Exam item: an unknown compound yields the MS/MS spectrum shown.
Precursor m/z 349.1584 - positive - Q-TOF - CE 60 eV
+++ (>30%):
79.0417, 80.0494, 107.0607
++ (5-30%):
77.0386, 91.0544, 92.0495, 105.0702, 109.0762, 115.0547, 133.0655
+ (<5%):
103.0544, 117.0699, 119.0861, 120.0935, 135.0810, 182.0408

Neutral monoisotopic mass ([M+H]+): 349.1584 - 1.0073 = 348.1511 Da
Within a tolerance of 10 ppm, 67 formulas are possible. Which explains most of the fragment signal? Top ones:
C16H18F2N6O +0.3 ppm, 100%
C18H24N2O3S +1.0 ppm, 99%
C18H22ClFN4 -1.7 ppm, 99%
C13H19F3N6O2 -3.0 ppm, 99%
C12H25N6O2PS +4.0 ppm, 100%
Candidates C18H24N2O3S and C16H18F2N6O explain the spectrum equally; C18H24N2O3S is correct (+1.0 ppm, RDBE 8).
Breaking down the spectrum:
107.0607 C6H7N2+, loss of C12H18O3S
105.0702 C8H9+, loss of C10H16N2O3S
91.0544 C7H7+, loss of C11H18N2O3S; benzyl/tropylium
80.0494 C5H6N+, loss of C13H19NO3S
79.0417 C5H5N+, loss of C13H20NO3S
Substructures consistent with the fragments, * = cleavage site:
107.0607 *NCc1cccnc1
80.0494 *c1cccnc1
79.0417 *c1cccnc1
Output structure CCOc1cc(C)c(C(C)C)cc1S(=O)(=O)NCc1cccnc1, formula C18H24N2O3S.
